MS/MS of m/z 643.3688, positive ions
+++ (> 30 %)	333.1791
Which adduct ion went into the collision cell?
[2M+Na]+
Which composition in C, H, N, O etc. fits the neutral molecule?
C16H26N2O4
MS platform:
Bruker timsTOF Pro 2
Which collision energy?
40 eV
Collision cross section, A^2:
247.1
